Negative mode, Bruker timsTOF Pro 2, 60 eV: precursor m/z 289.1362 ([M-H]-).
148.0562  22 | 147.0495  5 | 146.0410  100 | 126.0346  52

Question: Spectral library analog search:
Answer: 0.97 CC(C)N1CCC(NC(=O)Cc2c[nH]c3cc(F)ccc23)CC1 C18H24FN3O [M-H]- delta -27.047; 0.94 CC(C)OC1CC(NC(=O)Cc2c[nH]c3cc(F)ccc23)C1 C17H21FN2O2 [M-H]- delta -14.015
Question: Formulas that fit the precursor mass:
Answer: C18H23ClO (-0.9 ppm), C16H19FN2O2 (+1.4 ppm), C15H24ClFO2 (-4.9 ppm), C19H18N2O (+5.4 ppm); 19 CHNOPSFCl formulas within 10 ppm
Question: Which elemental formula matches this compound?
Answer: C16H19FN2O2
Question: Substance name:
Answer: 2-(6-fluoro-1H-indol-3-yl)-N-[(1R,2S)-2-(methoxymethyl)cyclobutyl]acetamide
Question: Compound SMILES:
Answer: COCC1CCC1NC(=O)Cc1c[nH]c2cc(F)ccc12
